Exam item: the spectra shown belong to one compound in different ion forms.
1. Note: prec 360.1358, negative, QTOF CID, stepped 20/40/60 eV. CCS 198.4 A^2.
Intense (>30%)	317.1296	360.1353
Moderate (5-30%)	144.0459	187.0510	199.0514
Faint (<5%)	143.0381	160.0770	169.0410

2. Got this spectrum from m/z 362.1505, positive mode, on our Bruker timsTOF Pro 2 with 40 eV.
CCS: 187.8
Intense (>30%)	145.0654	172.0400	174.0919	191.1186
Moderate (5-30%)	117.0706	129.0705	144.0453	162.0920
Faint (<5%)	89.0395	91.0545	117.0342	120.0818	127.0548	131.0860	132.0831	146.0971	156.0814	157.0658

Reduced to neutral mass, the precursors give 361.1431 from 360.1358 as [M-H]-, 361.1432 from 362.1505 as [M+H]+.
Q: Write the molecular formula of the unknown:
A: C21H19N3O3
Q: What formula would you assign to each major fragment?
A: from the [M+H]+ precursor, 191.1186 C11H15N2O+; 174.0919 C11H12NO+; 172.0400 C10H6NO2+; 145.0654 C10H9O+; 129.0705 C10H9+
Q: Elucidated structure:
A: NC(=O)C1CN(C(=O)c2c[nH]c(=O)c3ccccc23)CC1c1ccccc1
